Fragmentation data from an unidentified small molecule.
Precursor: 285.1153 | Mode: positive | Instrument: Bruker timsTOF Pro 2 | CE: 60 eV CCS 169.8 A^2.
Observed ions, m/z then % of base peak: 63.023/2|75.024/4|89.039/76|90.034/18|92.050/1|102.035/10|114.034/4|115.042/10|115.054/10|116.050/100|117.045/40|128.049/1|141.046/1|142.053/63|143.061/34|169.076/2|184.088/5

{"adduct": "[M+H]+", "neutral_mass": "284.1073", "precursor_ion": "C15H14FN4O+", "fragments": "143.061 C9H7N2+, 142.053 C9H6N2+, 90.034 C6H4N+", "formula": "C15H13FN4O", "rdbe": "11", "groups": "benzene ring, pyrazole, pyrimidine, aryl fluoride", "smiles": "Cc1nc(C)c(F)c(Oc2ccc(-n3cccn3)cc2)n1"}
